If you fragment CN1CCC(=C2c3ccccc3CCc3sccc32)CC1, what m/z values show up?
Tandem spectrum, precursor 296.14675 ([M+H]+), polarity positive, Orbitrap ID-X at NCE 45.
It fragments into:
mz         height     ion
44.04930   7          C2H6N+
58.06486   16         C3H8N+
68.04914   2          C4H6N+
70.06478   4          C4H8N+
82.06478   8          C5H8N+
94.06481   4          C6H8N+
96.08043   100        C6H10N+
97.01038   3          C5H5S+
97.08829   11         C6H11N+
98.09610   5          C6H12N+
123.02605  2          C7H7S+
155.08536  2          C12H11+
165.06987  3          C13H9+
199.05746  10         C13H11S+
296.14713  3          C19H22NS+
